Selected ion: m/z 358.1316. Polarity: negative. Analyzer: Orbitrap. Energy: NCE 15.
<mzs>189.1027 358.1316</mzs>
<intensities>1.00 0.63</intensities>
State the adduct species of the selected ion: [M+Cl]-. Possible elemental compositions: C14H22ClN7 (-1.0 ppm), C11H25N5O4S (-1.6 ppm), C9H19F2N9O2 (-2.4 ppm), C19H21N3O2 (-3.6 ppm), C17H20F3N3 (+3.9 ppm); 15 CHNOPSFCl formulas within 5 ppm. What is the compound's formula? C19H21N3O2. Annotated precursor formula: C19H21ClN3O2-. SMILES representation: CCNC(=O)C1Cc2ccccc2N1C(=O)NCc1ccccc1.
